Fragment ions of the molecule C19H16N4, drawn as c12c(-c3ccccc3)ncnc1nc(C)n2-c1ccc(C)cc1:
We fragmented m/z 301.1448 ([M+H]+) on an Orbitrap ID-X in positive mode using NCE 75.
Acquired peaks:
strong (>30%): 301.1453 [C19H17N4+] 286.1220 [C18H14N4+] 285.1142 [C18H13N4+] 258.1026 169.0633 168.0554 155.0601 142.0523 130.0648 118.0648 116.0492 91.0539 [C7H7+]
medium (5-30%): 271.0984 [C17H11N4+] 218.0840 182.0709 144.0805 143.0600 104.0491 103.0539 65.0383
